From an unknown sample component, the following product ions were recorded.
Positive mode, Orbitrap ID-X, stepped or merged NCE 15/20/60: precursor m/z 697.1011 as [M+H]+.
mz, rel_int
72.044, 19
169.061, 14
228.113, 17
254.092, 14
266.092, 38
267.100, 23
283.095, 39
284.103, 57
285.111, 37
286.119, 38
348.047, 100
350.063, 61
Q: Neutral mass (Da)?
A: 696.0953
Q: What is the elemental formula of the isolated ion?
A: C30H29N6O6S4+
Q: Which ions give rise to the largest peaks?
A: 350.063 C15H16N3O3S2+, 348.047 C15H14N3O3S2+, 266.092 C15H12N3O2+
Q: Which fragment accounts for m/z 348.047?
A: C15H14N3O3S2+
Q: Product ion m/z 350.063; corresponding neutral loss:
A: C15H13N3O3S2
Q: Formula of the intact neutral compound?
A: C30H28N6O6S4
Q: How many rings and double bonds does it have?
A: 20
Q: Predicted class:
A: Organoheterocyclic compounds > Indoles and derivatives
Q: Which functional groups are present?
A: lactam; alcohol; aniline nitrogen; benzene ring; piperazine; pyrrolidine
Q: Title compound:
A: Chaetocin
Q: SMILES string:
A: CN1C(=O)C23CC4(C56CC78SSC(CO)(C(=O)N7C5Nc5ccccc56)N(C)C8=O)c5ccccc5NC4N2C(=O)C1(CO)SS3
